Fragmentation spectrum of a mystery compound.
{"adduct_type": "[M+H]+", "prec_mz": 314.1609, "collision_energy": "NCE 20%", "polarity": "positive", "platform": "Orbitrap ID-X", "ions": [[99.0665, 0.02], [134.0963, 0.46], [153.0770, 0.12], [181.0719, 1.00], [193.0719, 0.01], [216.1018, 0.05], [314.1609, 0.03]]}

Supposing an [M+H]+ ion, M works out to 314.1609 - 1.0073 = 313.1536 Da.
Formula: C16H19N5O2, -0.8 ppm, RDBE 10 (one of 13 candidates at 5 ppm).
Proposed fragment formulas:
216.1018 C13H14NO2+, loss of C3H6N4
181.0719 C7H9N4O2+, loss of C9H11N
153.0770 C6H9N4O+, loss of C10H11NO
134.0963 C9H12N+, loss of C7H8N4O2
Fragment-to-structure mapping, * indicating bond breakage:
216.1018 *C(=O)C1CC(=O)N(c2ccccc2CC)C1
181.0719 *C(=O)CC(*)C(=O)Nc1n[nH]c(C)n1
134.0963 *CN(*)c1ccccc1CC
Match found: C16H19N5O2 / CCc1ccccc1N1CC(C(=O)Nc2n[nH]c(C)n2)CC1=O
